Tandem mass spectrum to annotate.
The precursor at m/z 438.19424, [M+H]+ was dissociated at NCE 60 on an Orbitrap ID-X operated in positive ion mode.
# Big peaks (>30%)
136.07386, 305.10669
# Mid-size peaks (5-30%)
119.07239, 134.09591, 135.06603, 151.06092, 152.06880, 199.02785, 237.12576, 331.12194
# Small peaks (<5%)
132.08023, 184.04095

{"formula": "C23H27N5O2S", "smiles": "Cc1cccc(N2CCN(c3ncc(S(=O)(=O)c4ccc(C)c(C)c4)c(N)n3)CC2)c1"}
